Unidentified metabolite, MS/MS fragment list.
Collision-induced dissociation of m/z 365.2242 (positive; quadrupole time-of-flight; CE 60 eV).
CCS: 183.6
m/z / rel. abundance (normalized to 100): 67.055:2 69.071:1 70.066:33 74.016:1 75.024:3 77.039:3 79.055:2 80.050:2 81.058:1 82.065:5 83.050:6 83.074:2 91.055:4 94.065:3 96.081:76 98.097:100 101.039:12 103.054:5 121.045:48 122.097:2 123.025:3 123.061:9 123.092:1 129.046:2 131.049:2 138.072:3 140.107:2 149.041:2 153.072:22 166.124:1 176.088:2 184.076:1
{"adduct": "[M+H]+", "neutral_mass": "364.2162", "formula": "C20H29FN2O3", "rdbe": "7", "groups": "amide; methoxy; tertiary amine; benzene ring; piperidine; aryl fluoride", "smiles": "COC(C)(C(=O)NC1CCN(CC2CCOC2)CC1)c1ccccc1F"}
